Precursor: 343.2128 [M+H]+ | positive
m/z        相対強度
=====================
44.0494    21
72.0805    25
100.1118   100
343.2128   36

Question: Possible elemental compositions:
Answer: C19H26N4O2 (-0.2 ppm), C12H26N10S (-2.2 ppm), C12H23FN10O (+4.4 ppm), C17H31N2O3P (-5.0 ppm); 18 CHNOPSFCl formulas within 5 ppm
Question: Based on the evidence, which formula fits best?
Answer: C19H26N4O2
Question: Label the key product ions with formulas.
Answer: 100.1118 C6H14N+; 72.0805 C4H10N+; 44.0494 C2H6N+
Question: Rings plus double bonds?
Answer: 9
Question: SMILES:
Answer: CCOC(=O)c1c(C)nc2n(CCN(CC)CC)c3ccccc3n12
Question: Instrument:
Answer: Orbitrap ID-X, MSn scans merged into one pseudo-MS2
Question: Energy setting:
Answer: merged NCE 20/30/40/60
